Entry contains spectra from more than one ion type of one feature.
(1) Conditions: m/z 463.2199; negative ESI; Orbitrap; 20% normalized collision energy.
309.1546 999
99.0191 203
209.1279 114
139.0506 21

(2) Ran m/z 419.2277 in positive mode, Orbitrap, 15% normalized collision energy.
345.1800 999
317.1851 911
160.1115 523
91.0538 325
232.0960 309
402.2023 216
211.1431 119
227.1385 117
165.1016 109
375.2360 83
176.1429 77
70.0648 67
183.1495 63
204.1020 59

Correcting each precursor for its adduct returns 418.2217 from 463.2199 as [M+HCOO]-; 418.2204 from 419.2277 as [M+H]+.
formula: C21H30N4O5
name: Z-Pro-leu-gly-NH2
smiles: C1CC(C(=O)NC(CC(C)C)C(=O)NCC(N)=O)N(C(=O)OCc2ccccc2)C1
